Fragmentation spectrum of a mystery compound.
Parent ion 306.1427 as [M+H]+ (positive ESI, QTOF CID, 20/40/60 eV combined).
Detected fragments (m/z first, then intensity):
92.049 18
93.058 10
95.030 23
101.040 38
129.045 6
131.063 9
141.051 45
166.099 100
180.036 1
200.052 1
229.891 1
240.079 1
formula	C16H17F2N3O
name	2-{[1-(3,4-difluorophenyl)ethyl]amino}-N-[(pyridin-3-yl)methyl]acetamide
smiles	CC(NCC(=O)NCc1cccnc1)c1ccc(F)c(F)c1
